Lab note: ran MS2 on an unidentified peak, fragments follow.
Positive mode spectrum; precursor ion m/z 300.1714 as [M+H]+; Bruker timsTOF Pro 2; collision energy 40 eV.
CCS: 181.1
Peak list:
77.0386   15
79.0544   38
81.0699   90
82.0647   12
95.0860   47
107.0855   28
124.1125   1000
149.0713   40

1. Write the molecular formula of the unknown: C17H21N3O2
2. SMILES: C1CCC2(C1)CNC(c1nc(-c3ccc(OC)cc3)no1)C2
